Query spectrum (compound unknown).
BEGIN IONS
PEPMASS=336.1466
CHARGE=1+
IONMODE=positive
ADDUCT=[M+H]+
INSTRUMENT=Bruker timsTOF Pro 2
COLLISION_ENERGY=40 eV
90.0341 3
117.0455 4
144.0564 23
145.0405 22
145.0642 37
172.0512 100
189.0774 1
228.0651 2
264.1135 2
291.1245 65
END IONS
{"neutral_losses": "CH3NO (formamide (or NH3 + CO)) to 291.1245", "formula": "C18H17N5O2", "smiles": "NC(=O)C(Cc1ccccc1)NC(=O)c1cccc(-n2cncn2)c1"}
